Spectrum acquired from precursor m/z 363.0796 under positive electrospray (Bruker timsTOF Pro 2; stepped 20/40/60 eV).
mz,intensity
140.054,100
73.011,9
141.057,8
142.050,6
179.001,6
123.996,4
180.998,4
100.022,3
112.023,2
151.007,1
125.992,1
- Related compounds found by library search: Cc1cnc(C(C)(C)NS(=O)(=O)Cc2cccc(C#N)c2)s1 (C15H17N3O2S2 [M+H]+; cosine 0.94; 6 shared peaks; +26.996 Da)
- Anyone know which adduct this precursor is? [M+H]+
- Candidate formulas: C15H21Cl2N2O2P (+1.5 ppm), C15H15ClN6OS (+1.8 ppm), C13H21Cl2FO6 (+6.6 ppm); 143 CHNOPSFCl formulas within 10 ppm
- State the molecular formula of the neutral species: C15H15ClN6OS
- What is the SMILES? Cc1cnc(C(C)(C)NC(=O)c2ccc(-n3cnnn3)cc2Cl)s1
- Can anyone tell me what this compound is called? 2-chloro-N-[2-(5-methyl-1,3-thiazol-2-yl)propan-2-yl]-4-(1H-1,2,3,4-tetrazol-1-yl)benzamide
